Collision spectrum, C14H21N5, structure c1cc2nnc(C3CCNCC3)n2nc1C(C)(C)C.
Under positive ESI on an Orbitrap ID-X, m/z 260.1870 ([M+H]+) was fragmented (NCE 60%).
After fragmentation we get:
**low abundance (0-5%)** 56.049 [C3H6N+] 84.081 [C5H10N+] 109.076 147.066 [C7H7N4+] 152.118 159.066 [C8H7N4+] 175.098 [C9H11N4+] 204.149 243.160 [C14H19N4+] 258.171
**less abundant (5-30%)** 41.039 [C3H5+] 121.051 [C5H5N4+] 161.082 [C8H9N4+] 177.113 [C9H13N4+] 187.098 [C10H11N4+] 202.109 [C10H12N5+] 204.124 [C10H14N5+] 260.187 [C14H22N5+]
**abundant (30-100%)** 57.070 [C4H9+] 82.065 [C5H8N+]
